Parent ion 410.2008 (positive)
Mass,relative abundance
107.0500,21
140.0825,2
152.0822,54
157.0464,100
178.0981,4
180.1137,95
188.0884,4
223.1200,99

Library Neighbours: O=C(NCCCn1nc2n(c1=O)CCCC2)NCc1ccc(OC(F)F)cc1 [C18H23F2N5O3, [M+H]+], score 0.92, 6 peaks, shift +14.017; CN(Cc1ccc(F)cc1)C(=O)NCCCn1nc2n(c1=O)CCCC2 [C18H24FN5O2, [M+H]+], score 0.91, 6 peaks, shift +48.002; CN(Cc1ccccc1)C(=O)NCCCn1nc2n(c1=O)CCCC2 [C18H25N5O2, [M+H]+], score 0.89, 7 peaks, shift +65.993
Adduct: [M+H]+
Neutral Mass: 409.1925
Formula: C19H25F2N5O3
Fragments: 188.0884 C9H12F2NO+; 180.1137 C9H14N3O+; 157.0464 C8H7F2O+; 152.0822 C7H10N3O+
Smiles: CN(Cc1ccc(OC(F)F)cc1)C(=O)NCCCn1nc2n(c1=O)CCCC2
Instrument: Bruker timsTOF Pro 2
Collision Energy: 40 eV
Ccs: 196.9
